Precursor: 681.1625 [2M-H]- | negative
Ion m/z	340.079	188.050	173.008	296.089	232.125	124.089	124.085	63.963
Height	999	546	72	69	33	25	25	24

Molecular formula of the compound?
C14H16FN3O4S
Fragment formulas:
173.008 C7H6FO2S-
Please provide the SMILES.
CCCn1cc(NS(=O)(=O)c2cc(C(=O)O)cc(F)c2C)cn1
Which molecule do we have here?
3-fluoro-4-methyl-5-[(1-propyl-1H-pyrazol-4-yl)sulfamoyl]benzoic acid
Instrument:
Bruker timsTOF Pro 2
CE:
20/40/60 eV combined
Collision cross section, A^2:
240.1
